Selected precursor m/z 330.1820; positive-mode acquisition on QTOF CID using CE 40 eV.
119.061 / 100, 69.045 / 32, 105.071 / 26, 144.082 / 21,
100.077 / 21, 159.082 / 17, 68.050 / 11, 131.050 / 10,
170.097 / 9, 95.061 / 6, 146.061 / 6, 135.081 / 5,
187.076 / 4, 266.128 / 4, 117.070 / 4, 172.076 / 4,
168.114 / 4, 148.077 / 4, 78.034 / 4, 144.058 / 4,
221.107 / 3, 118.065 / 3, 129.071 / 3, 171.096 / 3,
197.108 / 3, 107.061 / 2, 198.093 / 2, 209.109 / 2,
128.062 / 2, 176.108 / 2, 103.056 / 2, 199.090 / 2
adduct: [M+H]+
formula: C18H23N3O3
precursor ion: C18H24N3O3+
fragments: 144.082 C10H10N+, 119.061 C7H7N2+, 105.071 C8H9+, 100.077 C5H10NO+, 69.045 C3H5N2+
smiles: COCc1cccc(CC(=O)N2CC(OC)CC2c2ncc[nH]2)c1
